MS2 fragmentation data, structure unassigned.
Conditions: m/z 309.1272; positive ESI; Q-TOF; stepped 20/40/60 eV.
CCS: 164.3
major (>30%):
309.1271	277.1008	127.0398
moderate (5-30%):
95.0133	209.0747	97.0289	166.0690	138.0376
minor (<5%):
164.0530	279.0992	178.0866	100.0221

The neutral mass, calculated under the [M+H]+ assumption, is 309.1272 - 1.0073 = 308.1199 Da.
Mass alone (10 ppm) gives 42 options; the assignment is C15H20N2O3S, error +1.5 ppm, RDBE 7.
The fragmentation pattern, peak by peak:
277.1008 C14H17N2O2S+, loss of methanol (CH4O)
209.0747 C10H13N2OS+, loss of C5H8O2
166.0690 C9H12NS+, loss of C6H9NO3
138.0376 C7H8NS+, loss of C8H13NO3
127.0398 C6H7O3+, loss of C9H14N2S
97.0289 C5H5O2+, loss of C10H16N2OS
95.0133 C5H3O2+, loss of C10H18N2OS
Putative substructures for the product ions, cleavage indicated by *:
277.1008 *C(=O)C1(C(=O)N2CCC(c3nc(C)cs3)CC2)CC1
209.0747 *C(=O)N1CCC(c2nc(C)cs2)CC1
166.0690 *CCC(CC*)c1nc(C)cs1
127.0398 *C(=O)C1(C(=O)OC)CC1
Identified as methyl 1-[4-(4-methyl-1,3-thiazol-2-yl)piperidine-1-carbonyl]cyclopropane-1-carboxylate (C15H20N2O3S); SMILES: COC(=O)C1(C(=O)N2CCC(c3nc(C)cs3)CC2)CC1
